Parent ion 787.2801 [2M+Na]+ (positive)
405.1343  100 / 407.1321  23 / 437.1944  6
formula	C22H23ClN2O2
instrument	Bruker timsTOF Pro 2
collision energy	20 eV
ccs	270.7
